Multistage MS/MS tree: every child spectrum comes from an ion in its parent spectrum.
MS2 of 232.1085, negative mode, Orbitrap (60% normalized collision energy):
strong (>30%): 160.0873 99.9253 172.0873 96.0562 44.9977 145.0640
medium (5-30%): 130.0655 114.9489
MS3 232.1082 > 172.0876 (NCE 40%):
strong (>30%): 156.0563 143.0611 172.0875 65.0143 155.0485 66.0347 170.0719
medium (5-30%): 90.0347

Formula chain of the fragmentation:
C12H14N3O2- -(C2H4O2)-> C10H10N3-
Which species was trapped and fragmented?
[M-H]-
Suggest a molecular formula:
C12H15N3O2
Which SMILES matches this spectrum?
Cc1cc2nc(C)c(CCC(=O)O)c(C)n2n1
